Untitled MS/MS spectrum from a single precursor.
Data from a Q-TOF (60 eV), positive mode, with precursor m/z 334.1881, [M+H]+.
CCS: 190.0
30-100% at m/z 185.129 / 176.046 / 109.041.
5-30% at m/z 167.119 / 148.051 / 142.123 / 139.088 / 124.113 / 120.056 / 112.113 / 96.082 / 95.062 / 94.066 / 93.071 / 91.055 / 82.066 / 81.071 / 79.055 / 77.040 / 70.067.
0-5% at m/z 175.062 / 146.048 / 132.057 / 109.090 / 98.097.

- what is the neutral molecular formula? C16H23N5O3
- Which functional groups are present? amide, alcohol, tertiary amine, piperidine, pyrazole
- Proposed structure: CN1CCC(CCO)(NC(=O)c2cc(-c3ccn(C)n3)on2)CC1
